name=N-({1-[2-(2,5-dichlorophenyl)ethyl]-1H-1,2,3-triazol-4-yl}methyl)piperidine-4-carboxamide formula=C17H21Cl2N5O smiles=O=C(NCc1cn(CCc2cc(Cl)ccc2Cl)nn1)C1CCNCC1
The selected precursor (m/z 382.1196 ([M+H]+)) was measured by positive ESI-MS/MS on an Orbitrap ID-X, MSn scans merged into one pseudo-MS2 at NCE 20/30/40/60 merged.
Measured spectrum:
{"Mz": [55.0542, 56.0494, 84.0807, 89.0385, 94.0650, 99.0228, 112.0755, 122.9995, 136.0073, 137.0152, 149.0152, 158.9762, 163.0057, 170.9762, 172.9920, 197.9870, 226.0184, 243.0450, 271.0511, 382.1189], "y": [17, 16, 55, 13, 13, 13, 100, 10, 52, 8, 7, 58, 7, 59, 10, 16, 74, 16, 86, 30], "ann": ["C4H7+", "C3H6N+", "C5H10N+", "C7H5+", "C6H8N+", "C8H3+", "C6H10NO+", "C7H4Cl+", "C8H5Cl+", "C8H6Cl+", "", "C7H5Cl2+", "", "C8H5Cl2+", "C8H7Cl2+", "", "", "", "C11H13Cl2N4+", "C17H22Cl2N5O+"]}
